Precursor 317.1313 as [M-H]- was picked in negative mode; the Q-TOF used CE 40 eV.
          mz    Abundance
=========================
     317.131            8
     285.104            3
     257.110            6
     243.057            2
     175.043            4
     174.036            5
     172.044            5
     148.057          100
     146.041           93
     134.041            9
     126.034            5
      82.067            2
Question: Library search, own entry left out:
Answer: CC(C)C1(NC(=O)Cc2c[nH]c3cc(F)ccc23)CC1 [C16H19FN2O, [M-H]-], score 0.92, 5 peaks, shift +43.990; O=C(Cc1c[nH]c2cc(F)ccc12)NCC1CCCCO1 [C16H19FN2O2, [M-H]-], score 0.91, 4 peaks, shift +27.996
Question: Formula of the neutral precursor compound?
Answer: C17H19FN2O3
Question: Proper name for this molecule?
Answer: methyl 2-cyclopropyl-2-[2-(6-fluoro-1H-indol-3-yl)acetamido]propanoate
Question: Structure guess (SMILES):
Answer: COC(=O)C(C)(NC(=O)Cc1c[nH]c2cc(F)ccc12)C1CC1
